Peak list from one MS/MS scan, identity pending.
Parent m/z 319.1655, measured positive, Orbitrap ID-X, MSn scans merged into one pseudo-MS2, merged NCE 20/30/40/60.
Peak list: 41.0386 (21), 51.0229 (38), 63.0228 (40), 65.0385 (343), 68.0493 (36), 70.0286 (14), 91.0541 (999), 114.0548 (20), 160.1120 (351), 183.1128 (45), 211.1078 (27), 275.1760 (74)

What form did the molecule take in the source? [M+H]+. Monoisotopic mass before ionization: 318.1580. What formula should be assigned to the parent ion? C17H23N2O4+. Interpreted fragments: 275.1760 C16H23N2O2+, 183.1128 C9H15N2O2+, 160.1120 C11H14N+, 91.0541 C7H7+, 65.0385 C5H5+. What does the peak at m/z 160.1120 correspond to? C11H14N+. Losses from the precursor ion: CO2 (carbon dioxide) to 275.1760. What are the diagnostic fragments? 91.0541 = benzyl/tropylium. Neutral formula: C17H22N2O4. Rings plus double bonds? 8. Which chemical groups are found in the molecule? amide; carbamate; benzene ring; morpholine; pyrrolidine. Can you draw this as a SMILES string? O=C(C1CCCN1C(=O)OCc1ccccc1)N1CCOCC1.
